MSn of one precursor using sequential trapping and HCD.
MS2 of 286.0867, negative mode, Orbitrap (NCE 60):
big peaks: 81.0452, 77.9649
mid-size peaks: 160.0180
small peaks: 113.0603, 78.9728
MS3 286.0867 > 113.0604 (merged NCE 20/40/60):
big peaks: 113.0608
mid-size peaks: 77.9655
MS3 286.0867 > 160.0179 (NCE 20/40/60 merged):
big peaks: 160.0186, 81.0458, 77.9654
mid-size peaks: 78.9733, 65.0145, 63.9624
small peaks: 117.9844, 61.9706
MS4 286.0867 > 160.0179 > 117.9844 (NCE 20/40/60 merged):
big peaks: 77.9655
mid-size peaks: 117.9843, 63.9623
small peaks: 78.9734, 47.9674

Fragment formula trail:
C11H16N3O4S- -(C5H7N3O2S)-> C6H9O2-
C11H16N3O4S- -(C7H10O2)-> C4H6N3O2S- -(C2H4N)-> C2H2N2O2S-
Q: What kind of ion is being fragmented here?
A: [M-H]-
Q: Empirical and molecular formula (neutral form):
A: C11H17N3O4S
Q: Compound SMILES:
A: Cn1cc(S(=O)(=O)NCC2(C(=O)O)CCCC2)cn1
